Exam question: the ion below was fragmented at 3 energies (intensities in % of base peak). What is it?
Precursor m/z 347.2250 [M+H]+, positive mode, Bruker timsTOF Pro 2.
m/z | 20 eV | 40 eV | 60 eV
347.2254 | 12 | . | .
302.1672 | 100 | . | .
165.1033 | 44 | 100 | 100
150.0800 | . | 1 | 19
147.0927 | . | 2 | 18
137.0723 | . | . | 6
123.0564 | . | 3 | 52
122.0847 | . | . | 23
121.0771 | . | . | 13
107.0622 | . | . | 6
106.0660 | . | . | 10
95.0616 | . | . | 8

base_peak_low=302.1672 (C17H21FN3O+); base_peak_high=165.1033 (C9H13N2O+)
1. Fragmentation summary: 302.1672 C17H21FN3O+; 165.1033 C9H13N2O+; 150.0800 C8H10N2O+; 123.0564 C6H7N2O+
2. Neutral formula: C19H27FN4O
3. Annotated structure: CN(C)C(CNC(=O)c1cn(C)nc1C(C)(C)C)c1ccc(F)cc1
